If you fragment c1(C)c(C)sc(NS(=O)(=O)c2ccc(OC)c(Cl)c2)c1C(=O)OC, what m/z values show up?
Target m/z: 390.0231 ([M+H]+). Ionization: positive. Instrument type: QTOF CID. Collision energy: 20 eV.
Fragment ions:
(153.024 73)
(184.043 92)
(185.051 999)
(204.972 57)
(357.997 105)
(390.023 232)
